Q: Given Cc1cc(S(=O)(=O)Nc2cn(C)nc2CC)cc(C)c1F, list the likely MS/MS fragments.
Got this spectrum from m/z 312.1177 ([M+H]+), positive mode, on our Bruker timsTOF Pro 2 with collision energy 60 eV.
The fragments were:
strong [>30%]: 84.068,109.064,110.072 [C5H8N3+],124.088. medium [5-30%]: 69.045,83.061 [C4H7N2+],93.045 [C5H5N2+],107.061.
